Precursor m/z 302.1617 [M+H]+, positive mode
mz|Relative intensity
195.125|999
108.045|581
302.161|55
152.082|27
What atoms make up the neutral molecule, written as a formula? C15H19N5O2
Elucidated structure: COc1ccnc(N2CCN(C(=O)c3c[nH]cc3C)CC2)n1
Instrument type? Bruker timsTOF Pro 2
Collision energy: 20 eV
CCS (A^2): 165.0
